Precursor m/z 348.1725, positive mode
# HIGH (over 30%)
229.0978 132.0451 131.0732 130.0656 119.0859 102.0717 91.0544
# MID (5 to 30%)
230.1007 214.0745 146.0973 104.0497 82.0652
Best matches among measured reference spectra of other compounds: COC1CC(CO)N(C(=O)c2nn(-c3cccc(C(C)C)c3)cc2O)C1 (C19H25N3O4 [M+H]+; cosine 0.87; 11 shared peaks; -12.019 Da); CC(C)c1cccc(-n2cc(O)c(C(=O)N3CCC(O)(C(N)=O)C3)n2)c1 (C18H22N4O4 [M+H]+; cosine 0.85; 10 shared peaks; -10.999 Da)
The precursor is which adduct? [M+H]+
Predicted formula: C18H22FN3O3
Determine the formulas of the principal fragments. 132.0451 C5H7FNO2+; 119.0859 C9H11+; 102.0717 C5H9FN+; 91.0544 C7H7+; 82.0652 C5H8N+
Detected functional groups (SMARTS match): amide, alcohol, benzene ring, pyrrolidine, pyrazole
Can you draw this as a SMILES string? CC(C)c1cccc(-n2cc(O)c(C(=O)N3CC(F)CC3CO)n2)c1
Which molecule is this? 3-[(2S,4S)-4-fluoro-2-(hydroxymethyl)pyrrolidine-1-carbonyl]-1-[3-(propan-2-yl)phenyl]-1H-pyrazol-4-ol
Instrument: Bruker timsTOF Pro 2
Which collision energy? 60 eV
Collision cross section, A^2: 187.3
